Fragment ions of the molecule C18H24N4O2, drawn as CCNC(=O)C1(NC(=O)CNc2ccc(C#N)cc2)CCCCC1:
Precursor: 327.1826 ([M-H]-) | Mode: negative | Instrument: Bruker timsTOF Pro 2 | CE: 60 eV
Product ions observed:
(102.0354 1.000) = C7H4N-, (115.0301 0.061) = C7H3N2-, (117.0461 0.298) = C7H5N2-, (142.0893 0.027), (152.1081 0.065) = C9H14NO-, (155.0498 0.025), (169.1343 0.176) = C9H17N2O-
Ion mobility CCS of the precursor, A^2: 186.5
